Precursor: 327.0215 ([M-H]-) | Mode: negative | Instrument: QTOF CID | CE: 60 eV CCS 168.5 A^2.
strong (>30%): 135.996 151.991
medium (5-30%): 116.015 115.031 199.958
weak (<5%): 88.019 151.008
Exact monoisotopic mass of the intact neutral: 328.0285
What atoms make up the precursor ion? C13H12ClN2O4S-
Q: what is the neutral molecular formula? C13H13ClN2O4S
Write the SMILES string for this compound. CC1CN(S(=O)(=O)c2ccc(C#N)c(Cl)c2)CC1C(=O)O
